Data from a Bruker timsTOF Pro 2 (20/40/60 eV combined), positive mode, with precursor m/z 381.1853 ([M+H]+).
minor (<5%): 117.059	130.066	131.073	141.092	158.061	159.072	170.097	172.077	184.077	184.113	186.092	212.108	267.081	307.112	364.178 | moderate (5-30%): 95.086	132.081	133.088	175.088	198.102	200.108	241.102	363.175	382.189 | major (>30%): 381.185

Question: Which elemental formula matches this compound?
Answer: C19H28N2O4S
Question: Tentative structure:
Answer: C1(C(C)C)OCCC1C(=O)N1CCCc2ccc(S(=O)(=O)N(C)C)cc21
Question: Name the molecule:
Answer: N,N-dimethyl-1-[2-(propan-2-yl)oxolane-3-carbonyl]-1,2,3,4-tetrahydroquinoline-7-sulfonamide
